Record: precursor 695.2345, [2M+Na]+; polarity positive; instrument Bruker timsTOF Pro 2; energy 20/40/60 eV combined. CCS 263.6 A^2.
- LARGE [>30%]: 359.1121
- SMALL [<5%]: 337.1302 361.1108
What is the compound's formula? C18H16N4O3. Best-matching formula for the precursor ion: C36H32N8NaO6+. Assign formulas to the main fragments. 359.1121 C18H16N4NaO3+.
